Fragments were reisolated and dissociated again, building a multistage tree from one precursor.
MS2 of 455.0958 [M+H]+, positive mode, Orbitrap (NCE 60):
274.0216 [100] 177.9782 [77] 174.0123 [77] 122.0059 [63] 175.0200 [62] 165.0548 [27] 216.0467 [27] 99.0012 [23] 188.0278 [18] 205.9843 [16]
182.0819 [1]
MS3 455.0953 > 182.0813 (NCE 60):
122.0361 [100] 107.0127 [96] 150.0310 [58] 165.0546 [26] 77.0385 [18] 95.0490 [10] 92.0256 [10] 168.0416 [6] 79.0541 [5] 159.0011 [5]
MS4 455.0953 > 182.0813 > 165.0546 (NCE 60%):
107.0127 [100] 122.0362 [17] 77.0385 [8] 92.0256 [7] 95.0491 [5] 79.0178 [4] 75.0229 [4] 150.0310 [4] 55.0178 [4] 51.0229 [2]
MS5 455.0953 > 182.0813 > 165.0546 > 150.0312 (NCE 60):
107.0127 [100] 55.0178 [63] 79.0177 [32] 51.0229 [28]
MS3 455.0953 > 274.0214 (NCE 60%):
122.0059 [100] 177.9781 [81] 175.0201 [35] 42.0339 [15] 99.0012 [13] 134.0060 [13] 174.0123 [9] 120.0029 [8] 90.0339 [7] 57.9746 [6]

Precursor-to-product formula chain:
C20H19N6O3S2+ -(C11H7N5S2)-> C9H12NO3+ -(H3N)-> C9H9O3+ -(CH3)-> C8H6O3+
C20H19N6O3S2+ -(C9H11NO3)-> C11H8N5S2+
formula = C20H18N6O3S2
smiles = COc1cccc(OC)c1C(=O)NC(=S)Nc1cccc(-c2nn3c(C)nnc3s2)c1
